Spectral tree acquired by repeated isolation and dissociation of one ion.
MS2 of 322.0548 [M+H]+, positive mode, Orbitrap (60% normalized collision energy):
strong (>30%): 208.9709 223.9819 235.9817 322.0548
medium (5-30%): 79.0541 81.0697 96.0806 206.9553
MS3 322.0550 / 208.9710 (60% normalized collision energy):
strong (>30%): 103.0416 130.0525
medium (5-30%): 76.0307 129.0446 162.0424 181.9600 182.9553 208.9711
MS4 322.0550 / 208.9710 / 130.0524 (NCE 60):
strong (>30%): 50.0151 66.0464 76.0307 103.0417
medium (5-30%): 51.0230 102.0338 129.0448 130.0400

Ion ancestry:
C14H17BrN3O+, minus C6H11NO gives C8H6BrN2+, minus Br gives C8H6N2+
Formula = C14H16BrN3O
Smiles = c12cc(Br)ccc1ncnc2N1CCCC(CO)C1
Name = [1-(6-bromoquinazolin-4-yl)piperidin-3-yl]methanol
